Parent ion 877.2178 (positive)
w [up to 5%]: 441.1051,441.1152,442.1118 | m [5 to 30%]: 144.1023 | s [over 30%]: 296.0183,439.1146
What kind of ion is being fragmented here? [2M+H]+
Monoisotopic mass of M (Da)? 438.1061
Predicted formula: C20H20F2N2O5S
Identify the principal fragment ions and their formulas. 144.1023 C7H14NO2+
What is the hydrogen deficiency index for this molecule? 11
Which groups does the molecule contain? ester; amide; methoxy; aniline nitrogen; sulfonamide; benzene ring; piperidine
Name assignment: methyl 1-[4-(3,4-difluorobenzenesulfonamido)benzoyl]piperidine-4-carboxylate
Write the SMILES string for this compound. COC(=O)C1CCN(C(=O)c2ccc(NS(=O)(=O)c3ccc(F)c(F)c3)cc2)CC1
Which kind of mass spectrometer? Bruker timsTOF Pro 2
Which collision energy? stepped 20/40/60 eV
CCS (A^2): 278.2
